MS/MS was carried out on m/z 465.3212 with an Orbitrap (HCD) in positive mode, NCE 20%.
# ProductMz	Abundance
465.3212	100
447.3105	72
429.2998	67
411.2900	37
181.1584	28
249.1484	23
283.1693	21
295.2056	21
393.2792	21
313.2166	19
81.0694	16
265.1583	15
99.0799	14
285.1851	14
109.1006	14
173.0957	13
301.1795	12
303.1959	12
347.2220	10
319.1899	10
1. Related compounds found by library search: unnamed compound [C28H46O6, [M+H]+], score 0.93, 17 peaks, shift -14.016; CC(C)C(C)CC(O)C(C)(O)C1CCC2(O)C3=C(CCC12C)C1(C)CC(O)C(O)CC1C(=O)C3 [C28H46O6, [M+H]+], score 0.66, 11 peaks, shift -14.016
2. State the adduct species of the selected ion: [M+H]+
3. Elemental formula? C27H44O6
4. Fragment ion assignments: 447.3105 C27H43O5+, 429.2998 C27H41O4+, 411.2900 C27H39O3+, 393.2792 C27H37O2+, 313.2166 C21H29O2+, 283.1693 C19H23O2+, 249.1484 C15H21O3+, 181.1584 C12H21O+
5. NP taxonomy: Terpenoids / Steroids
6. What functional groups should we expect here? ketone; alcohol; steroid-type tetracycle
7. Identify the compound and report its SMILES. CC(C)CCC(O)C(C)(O)C1CCC2(O)C3=CC(=O)C4CC(O)C(O)CC4(C)C3CCC12C
8. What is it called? Ponasterone A
9. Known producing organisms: Taxus cuspidata, Taxus brevifolia, Pteridium aquilinum, among others
